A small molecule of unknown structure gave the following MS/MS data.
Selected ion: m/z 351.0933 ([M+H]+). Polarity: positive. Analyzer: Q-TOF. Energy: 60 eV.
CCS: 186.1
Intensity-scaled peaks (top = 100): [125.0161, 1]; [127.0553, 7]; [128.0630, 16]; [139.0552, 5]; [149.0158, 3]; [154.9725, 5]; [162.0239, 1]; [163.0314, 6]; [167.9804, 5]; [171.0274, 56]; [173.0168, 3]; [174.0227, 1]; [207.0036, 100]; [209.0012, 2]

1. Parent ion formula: C17H20ClN2O2S+
2. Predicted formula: C17H19ClN2O2S
3. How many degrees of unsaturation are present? 9
4. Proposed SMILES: CNC(=O)C1CN(Cc2ccc(-c3cccc(Cl)c3)s2)CCO1
